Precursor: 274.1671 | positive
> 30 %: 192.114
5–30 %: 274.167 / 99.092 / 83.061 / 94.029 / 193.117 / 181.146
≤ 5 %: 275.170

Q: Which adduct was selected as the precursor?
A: [M+H]+
Q: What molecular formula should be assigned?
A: C14H19N5O
Q: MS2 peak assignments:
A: 192.114 C10H14N3O+, 181.146 C9H17N4+, 99.092 C5H11N2+, 94.029 C5H4NO+, 83.061 C4H7N2+
Q: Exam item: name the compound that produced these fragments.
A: 1-methyl-2-(1-methyl-1H-imidazol-2-yl)-4-(1H-pyrrole-3-carbonyl)piperazine
Q: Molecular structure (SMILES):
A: CN1CCN(C(=O)c2cc[nH]c2)CC1c1nccn1C
Q: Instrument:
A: Bruker timsTOF Pro 2
Q: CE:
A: 20 eV
Q: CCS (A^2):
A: 158.0
